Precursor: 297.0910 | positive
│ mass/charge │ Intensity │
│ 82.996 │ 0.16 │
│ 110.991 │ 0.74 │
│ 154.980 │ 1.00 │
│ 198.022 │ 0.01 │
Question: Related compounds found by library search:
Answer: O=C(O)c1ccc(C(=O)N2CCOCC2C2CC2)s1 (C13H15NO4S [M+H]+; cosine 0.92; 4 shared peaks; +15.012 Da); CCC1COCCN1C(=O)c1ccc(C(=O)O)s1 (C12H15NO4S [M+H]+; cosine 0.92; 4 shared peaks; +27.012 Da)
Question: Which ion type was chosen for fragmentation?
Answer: [M+H]+
Question: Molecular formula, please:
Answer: C13H16N2O4S
Question: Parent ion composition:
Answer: C13H17N2O4S+
Question: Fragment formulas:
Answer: 154.980 C6H3O3S+, 110.991 C5H3OS+, 82.996 C4H3S+
Question: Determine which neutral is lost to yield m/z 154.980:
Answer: C7H14N2O
Question: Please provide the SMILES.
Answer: CC(C)C1C(=O)NCCN1C(=O)c1ccc(C(=O)O)s1
Question: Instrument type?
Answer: Bruker timsTOF Pro 2
Question: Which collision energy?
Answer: 60 eV
Question: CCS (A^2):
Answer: 168.4
